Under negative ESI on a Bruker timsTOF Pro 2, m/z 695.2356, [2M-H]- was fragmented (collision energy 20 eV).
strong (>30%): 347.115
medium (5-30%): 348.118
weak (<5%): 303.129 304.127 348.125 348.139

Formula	C19H16N4O3
Fragments	347.115 C19H15N4O3-
